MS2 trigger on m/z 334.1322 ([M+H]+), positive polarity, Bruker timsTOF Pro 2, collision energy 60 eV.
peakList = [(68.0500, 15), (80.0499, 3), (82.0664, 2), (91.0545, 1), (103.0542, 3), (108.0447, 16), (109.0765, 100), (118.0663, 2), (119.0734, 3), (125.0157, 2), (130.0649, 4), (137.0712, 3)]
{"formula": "C17H20ClN3O2", "smiles": "Cc1n[nH]c(C)c1CC(=O)N1CCOC(c2cccc(Cl)c2)C1"}
